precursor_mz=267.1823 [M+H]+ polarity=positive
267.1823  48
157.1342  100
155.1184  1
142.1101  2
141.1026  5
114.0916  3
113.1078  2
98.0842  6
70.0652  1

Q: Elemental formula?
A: C13H22N4O2
Q: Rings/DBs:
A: 5
Q: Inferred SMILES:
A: CC(O)CN1CCN(Cc2noc(C3CC3)n2)CC1
Q: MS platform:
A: Bruker timsTOF Pro 2
Q: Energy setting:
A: 20 eV
Q: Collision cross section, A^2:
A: 167.5
